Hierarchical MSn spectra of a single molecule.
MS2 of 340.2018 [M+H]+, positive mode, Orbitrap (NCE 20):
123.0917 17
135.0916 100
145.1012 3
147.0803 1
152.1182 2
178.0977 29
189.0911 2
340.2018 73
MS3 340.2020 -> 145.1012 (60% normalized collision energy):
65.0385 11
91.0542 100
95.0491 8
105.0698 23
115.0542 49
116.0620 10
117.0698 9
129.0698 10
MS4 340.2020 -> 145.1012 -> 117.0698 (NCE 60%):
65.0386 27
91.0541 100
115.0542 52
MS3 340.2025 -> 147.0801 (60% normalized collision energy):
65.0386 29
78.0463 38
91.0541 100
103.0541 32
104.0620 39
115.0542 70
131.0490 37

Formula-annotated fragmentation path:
C20H26N3O2+ -(C9H13N3O2)-> C11H13+ -(C2H4)-> C9H9+
C20H26N3O2+ -(C10H15N3O)-> C10H11O+
1. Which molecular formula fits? C20H25N3O2
2. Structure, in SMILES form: Cn1nc(C2CC2)cc1CNC(=O)C1CCCOC1c1ccccc1
